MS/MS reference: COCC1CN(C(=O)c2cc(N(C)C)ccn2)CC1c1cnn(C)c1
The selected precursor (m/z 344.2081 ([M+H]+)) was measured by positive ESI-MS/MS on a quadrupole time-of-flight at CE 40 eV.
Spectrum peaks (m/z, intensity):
m/z|int|assignment
94.0656|38|C6H8N+
95.0620|23|C5H7N2+
106.0530|33|C6H6N2+
121.0765|1000|C7H9N2+
139.0871|63|C7H11N2O+
147.0923|62|C9H11N2+
149.0714|71|C8H9N2O+
178.0978|128|C9H12N3O+
344.2090|48|C18H26N5O2+
